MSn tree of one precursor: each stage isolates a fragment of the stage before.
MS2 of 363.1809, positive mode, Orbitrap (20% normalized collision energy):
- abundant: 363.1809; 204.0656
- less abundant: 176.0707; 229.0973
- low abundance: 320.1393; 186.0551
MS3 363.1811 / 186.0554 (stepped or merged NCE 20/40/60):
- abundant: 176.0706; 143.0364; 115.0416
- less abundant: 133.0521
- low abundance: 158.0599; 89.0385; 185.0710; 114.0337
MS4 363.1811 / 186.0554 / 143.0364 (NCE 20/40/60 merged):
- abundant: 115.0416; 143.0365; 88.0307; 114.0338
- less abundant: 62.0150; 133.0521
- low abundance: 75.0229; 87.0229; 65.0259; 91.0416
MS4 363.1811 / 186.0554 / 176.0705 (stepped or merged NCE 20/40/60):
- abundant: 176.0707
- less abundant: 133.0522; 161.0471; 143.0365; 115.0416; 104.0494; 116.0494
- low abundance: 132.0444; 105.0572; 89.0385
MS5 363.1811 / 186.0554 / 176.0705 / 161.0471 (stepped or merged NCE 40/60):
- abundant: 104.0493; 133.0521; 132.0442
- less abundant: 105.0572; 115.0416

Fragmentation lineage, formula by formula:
C21H23N4O2+, minus C10H15N3 gives C11H8NO2+, minus C2H3O gives C9H5NO+
Which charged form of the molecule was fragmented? [M+H]+. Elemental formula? C21H22N4O2. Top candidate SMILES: C1CN(c2cnccc2C)CCN1C(=O)c1cc2ccccc2c(OC)n1.
